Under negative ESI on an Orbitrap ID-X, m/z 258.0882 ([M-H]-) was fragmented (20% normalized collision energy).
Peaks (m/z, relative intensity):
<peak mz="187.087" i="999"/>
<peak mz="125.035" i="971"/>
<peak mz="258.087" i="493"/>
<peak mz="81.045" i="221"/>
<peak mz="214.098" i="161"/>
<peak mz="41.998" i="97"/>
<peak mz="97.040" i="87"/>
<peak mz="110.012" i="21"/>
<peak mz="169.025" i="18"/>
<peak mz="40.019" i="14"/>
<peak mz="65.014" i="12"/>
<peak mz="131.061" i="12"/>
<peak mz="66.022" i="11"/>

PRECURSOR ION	C13H12N3O3-
FRAGMENTS	214.098 C12H12N3O-; 125.035 C5H5N2O2-; 97.040 C4H5N2O-; 81.045 C4H5N2-; 41.998 CNO-
NEUTRAL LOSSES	CO2 (carbon dioxide) to 214.098
DIAGNOSTIC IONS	41.998 = cyanate
FORMULA	C13H13N3O3
RDBE	9
GROUPS	carboxylic acid, amide, benzene ring, pyrazole
SMILES	Cc1ccc(NC(=O)c2cc(C(=O)O)nn2C)cc1
